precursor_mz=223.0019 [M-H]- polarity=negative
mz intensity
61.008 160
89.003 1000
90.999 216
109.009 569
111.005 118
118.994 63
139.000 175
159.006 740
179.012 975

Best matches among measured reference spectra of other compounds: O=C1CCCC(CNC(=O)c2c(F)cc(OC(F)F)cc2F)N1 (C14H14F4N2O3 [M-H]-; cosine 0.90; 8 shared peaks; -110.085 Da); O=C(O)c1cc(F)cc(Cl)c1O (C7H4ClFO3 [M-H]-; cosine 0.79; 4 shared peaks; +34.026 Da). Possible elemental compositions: C14H5FS (-1.9 ppm), C8H4F4O3 (-2.1 ppm), C11H3F3O2 (+3.0 ppm); 11 CHNOPSFCl formulas within 5 ppm. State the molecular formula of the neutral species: C8H4F4O3. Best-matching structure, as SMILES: Fc1cc(OC(F)F)cc(F)c1C(=O)O. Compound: 4-(difluoromethoxy)-2,6-difluorobenzoic acid. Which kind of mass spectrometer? Orbitrap ID-X, MSn scans merged into one pseudo-MS2. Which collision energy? NCE 15/20/40/60 merged.
